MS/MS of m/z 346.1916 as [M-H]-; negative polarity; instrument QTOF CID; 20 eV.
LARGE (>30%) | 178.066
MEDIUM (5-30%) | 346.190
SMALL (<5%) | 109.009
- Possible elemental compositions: C14H29N5O3S (-0.7 ppm), C20H30NO2P (-7.3 ppm), C15H27F2N5S (+9.7 ppm); 25 CHNOPSFCl formulas within 10 ppm
- Chemical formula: C14H29N5O3S
- Substructure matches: tertiary amine; sulfonamide; urea; piperidine; piperazine
- Which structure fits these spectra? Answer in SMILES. CNS(=O)(=O)N1CCN(C(=O)NCCN2CCC(C)CC2)CC1
